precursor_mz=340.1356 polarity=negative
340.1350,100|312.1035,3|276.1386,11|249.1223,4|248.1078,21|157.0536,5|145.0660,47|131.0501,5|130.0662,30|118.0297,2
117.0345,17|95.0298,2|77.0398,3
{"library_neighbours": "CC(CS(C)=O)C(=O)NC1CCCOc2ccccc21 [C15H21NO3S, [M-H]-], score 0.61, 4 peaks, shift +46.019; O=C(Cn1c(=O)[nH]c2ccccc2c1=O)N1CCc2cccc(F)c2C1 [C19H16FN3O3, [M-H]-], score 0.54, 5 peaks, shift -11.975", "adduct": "[M-H]-", "candidate_formulas": "C20H20FNO3 (+0.5 ppm), C13H20FN7OS (-1.6 ppm), C15H24ClN5S (-3.6 ppm), C13H17F2N7O2 (+5.0 ppm); 49 CHNOPSFCl formulas within 10 ppm", "formula": "C20H20FNO3", "fragments": "248.1078 C17H14NO-; 145.0660 C10H9O-; 130.0662 C9H8N-", "smiles": "O=C(CCc1ccccc1C(=O)O)NC1(c2ccccc2F)CCC1", "name": "2-(2-{[1-(2-fluorophenyl)cyclobutyl]carbamoyl}ethyl)benzoic acid", "instrument": "Bruker timsTOF Pro 2", "collision_energy": "stepped 20/40/60 eV", "ccs": "179.3"}
